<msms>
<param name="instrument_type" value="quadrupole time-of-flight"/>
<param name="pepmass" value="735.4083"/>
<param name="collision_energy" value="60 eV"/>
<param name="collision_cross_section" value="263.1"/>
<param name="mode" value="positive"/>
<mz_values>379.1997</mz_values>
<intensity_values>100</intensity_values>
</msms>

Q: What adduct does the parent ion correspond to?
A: [2M+Na]+
Q: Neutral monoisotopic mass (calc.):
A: 356.2100
Q: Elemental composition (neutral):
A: C21H28N2O3
